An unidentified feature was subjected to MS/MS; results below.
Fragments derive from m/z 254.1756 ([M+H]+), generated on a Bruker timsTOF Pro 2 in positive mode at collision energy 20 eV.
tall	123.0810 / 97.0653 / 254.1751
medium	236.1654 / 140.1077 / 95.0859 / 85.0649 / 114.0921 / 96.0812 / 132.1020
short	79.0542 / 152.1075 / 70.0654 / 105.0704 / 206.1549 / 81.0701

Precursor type [M+H]+; M(neutral) = 254.1756 - 1.0073 = 253.1683 Da.
Q: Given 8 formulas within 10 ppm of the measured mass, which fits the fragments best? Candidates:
C7H23N7OS -0.6 ppm, 14%
C14H23NO3 +2.1 ppm, 100%
C8H24N5O2P +6.2 ppm, 17%
C12H20FN5 -7.7 ppm, 10%
C7H20FN7O2 +8.2 ppm, 49%
A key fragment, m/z 140.1077, matches C8H14NO+ derived from C14H23NO3 and has no counterpart in C7H20FN7O2.
Result: C14H23NO3 explains the most MS/MS signal at +2.1 ppm, RDBE 4.
Taking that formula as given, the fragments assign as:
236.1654 C14H22NO2+, loss of water (H2O)
140.1077 C8H14NO+, loss of C6H10O2
132.1020 C6H14NO2+, loss of C8H10O
123.0810 C8H11O+, loss of C6H13NO2
114.0921 C6H12NO+, loss of C8H12O2
97.0653 C6H9O+, loss of C8H15NO2
96.0812 C6H10N+, loss of C8H14O3
95.0859 C7H11+, loss of C7H13NO3
85.0649 C5H9O+, loss of C9H15NO2
Annotation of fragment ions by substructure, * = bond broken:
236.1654 *C1(CNC(=O)C2CC23CCCC3)CCOC1C
140.1077 *NC(=O)C1CC12CCCC2
132.1020 *NCC1(O)CCOC1C
123.0810 *C(=O)C1CC12CCCC2
Everything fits CC1OCCC1(O)CNC(=O)C1CC12CCCC2, a C14H23NO3 molecule.
